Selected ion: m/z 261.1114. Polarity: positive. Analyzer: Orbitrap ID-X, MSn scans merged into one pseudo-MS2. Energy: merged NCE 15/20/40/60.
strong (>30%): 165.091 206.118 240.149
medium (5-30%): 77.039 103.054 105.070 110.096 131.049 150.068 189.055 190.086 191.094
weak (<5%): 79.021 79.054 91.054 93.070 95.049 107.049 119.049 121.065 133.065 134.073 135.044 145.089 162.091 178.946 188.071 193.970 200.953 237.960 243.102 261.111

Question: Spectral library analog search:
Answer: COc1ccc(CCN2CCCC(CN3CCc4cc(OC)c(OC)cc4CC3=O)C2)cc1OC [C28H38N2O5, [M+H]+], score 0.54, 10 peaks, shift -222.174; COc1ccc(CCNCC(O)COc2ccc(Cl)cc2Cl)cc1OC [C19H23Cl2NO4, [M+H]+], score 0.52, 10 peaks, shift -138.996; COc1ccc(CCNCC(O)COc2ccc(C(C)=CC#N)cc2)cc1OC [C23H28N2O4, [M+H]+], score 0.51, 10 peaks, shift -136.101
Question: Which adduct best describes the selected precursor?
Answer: [M+H]+
Question: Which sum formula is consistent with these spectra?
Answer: C15H16O4
Question: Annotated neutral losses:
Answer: H2O (water) to 243.102
Question: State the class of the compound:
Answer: Coumarins and derivatives
Question: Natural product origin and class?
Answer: Shikimates and Phenylpropanoids; Coumarins; Simple coumarins
Question: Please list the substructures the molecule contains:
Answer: alcohol, methoxy, benzene ring
Question: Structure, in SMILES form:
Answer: c1(OC)ccc2ccc(=O)oc2c1CC(O)C(=C)C
Question: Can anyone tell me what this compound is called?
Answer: Auraptenol
